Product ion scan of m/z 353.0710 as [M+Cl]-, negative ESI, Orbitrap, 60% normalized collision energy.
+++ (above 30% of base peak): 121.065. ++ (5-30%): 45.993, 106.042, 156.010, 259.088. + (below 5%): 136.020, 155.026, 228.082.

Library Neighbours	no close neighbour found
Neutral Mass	318.1016
Candidate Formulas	C16H15FN2O4 (0.0 ppm), C12H20ClN4O2P (+1.1 ppm), C9H15FN8O2S (-2.1 ppm), C10H19N6O2PS (-3.7 ppm); 36 CHNOPSFCl formulas within 5 ppm
Formula	C16H15FN2O4
Precursor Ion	C16H15ClFN2O4-
Fragments	259.088 C14H12FN2O2-, 228.082 C14H11FNO-, 155.026 C6H4FN2O2-, 121.065 C8H9O-, 45.993 NO2-
Groups	amide; nitro; benzene ring; aryl fluoride
Smiles	CCc1ccc(OCC(=O)Nc2ccc(F)c([N+](=O)[O-])c2)cc1
